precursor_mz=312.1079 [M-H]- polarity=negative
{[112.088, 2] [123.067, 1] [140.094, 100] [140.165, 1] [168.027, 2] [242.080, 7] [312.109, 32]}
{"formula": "C13H14F3N5O", "fragments": "242.080 C12H11F3NO-; 140.094 C5H10N5-", "smiles": "CCCC(NC(=O)Cc1cc(F)c(F)cc1F)c1nnn[nH]1", "instrument": "Bruker timsTOF Pro 2", "collision_energy": "20 eV", "ccs": "172.8"}
